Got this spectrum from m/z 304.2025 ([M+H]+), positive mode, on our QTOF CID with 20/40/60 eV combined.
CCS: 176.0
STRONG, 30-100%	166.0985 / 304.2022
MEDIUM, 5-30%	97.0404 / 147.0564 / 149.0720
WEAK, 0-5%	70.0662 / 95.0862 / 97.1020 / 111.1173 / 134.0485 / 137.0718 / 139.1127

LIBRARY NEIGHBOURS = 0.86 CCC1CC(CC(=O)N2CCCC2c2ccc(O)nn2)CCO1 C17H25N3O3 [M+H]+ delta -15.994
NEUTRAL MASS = 303.1947
FORMULA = C17H25N3O2
PRECURSOR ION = C17H26N3O2+
SMILES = CC1CCCCC1CC(=O)N1CCCC1c1ccc(O)nn1
